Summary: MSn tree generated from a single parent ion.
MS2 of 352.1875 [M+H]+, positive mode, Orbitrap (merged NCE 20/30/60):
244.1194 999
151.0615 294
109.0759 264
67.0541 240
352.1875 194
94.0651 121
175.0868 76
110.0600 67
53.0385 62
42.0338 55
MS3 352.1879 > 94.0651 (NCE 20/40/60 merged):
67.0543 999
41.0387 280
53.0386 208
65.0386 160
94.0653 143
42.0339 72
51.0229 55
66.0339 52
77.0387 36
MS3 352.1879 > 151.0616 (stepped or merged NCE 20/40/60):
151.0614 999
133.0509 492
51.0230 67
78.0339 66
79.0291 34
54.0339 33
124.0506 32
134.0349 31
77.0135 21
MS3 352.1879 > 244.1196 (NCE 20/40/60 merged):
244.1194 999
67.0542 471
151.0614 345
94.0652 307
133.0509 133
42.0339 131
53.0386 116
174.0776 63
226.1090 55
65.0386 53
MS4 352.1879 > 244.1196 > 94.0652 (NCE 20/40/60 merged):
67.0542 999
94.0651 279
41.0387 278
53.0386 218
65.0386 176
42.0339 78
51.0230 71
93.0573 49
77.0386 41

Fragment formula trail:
C18H22N7O+ -(C12H14N6O)-> C6H8N+
C18H22N7O+ -(C6H8N2)-> C12H14N5O+ -(C6H6N4O)-> C6H8N+
1. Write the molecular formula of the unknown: C18H21N7O
2. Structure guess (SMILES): Cc1ccc(NC(=O)C2CCCN(c3ncnc4c3cnn4C)C2)nc1
